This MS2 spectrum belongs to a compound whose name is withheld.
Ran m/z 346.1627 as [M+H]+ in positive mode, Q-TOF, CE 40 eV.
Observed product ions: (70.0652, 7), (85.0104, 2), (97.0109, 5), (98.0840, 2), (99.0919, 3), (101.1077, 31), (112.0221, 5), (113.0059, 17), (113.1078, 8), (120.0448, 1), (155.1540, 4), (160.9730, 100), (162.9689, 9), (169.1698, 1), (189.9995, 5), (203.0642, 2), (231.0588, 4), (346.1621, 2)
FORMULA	C15H27N3O2S2
SMILES	Cc1ccc(S(=O)(=O)NCC(C(C)C)N2CCN(C)CC2)s1
